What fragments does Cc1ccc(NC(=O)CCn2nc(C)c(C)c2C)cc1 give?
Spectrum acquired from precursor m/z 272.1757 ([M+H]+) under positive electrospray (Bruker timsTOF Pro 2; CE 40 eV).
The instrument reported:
111.0918 <100%> 108.0810 <41%> 162.0919 <32%> 120.0810 <24%> 144.0814 <18%> 123.0919 <17%> 91.0542 <8%> 93.0572 <7%>
106.0653 <7%> 134.0968 <5%> 165.1029 <4%> 117.0700 <3%> 134.0609 <3%>
